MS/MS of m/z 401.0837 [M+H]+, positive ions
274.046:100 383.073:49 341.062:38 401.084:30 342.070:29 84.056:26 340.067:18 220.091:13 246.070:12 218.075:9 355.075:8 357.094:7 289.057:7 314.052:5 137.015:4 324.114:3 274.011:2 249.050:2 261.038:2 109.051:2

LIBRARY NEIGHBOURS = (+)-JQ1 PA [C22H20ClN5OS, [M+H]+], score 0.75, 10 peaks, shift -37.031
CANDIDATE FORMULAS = C19H17ClN4O2S (+0.9 ppm), C14H21ClO11 (-2.0 ppm), C11H20F4N2O5S2 (+3.6 ppm), C13H19ClF2N4O4S (-4.8 ppm); 124 CHNOPSFCl formulas within 5 ppm
FORMULA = C19H17ClN4O2S
FRAGMENTS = 383.073 C19H16ClN4OS+, 341.062 C17H14ClN4S+, 274.046 C15H13ClNS+
NEUTRAL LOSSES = H2O (water) to 383.073, C2H4O2 (acetic acid) to 341.062
SMILES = O=C(O)CC1N=C(c2ccc(Cl)cc2)c2c(sc(C)c2C)-n2c(C)nnc21
INSTRUMENT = Orbitrap ID-X
COLLISION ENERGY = 30% (normalized)
